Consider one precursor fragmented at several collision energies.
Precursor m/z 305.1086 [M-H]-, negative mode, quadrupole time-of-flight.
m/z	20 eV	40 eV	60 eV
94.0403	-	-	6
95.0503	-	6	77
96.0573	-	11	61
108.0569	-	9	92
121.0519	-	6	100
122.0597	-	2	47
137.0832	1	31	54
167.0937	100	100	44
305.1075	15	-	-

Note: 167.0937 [C7H11N4O-] is the top peak at low CE, replaced by 121.0519 [C5H5N4-] once the energy is high.
Question: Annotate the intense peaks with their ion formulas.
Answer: 167.0937 C7H11N4O-, 137.0832 C6H9N4-, 122.0597 C7H8NO-, 121.0519 C5H5N4-, 108.0569 C5H6N3-, 96.0573 C4H6N3-, 95.0503 C6H7O-
Question: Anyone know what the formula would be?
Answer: C14H18N4O2S
Question: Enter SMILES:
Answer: Cc1n[nH]c(C2CN(C(=O)CCc3cccs3)CCO2)n1
